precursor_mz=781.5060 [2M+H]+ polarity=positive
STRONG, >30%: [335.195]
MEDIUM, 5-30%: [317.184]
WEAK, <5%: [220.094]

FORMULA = C20H33F3N2O2
RDBE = 4
SMILES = CC(C)(C)OC1CC(CCNC(=O)N2CCC(C(F)(F)F)C3(CCC3)C2)C1
INSTRUMENT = Bruker timsTOF Pro 2
COLLISION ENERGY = 40 eV
CCS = 285.2
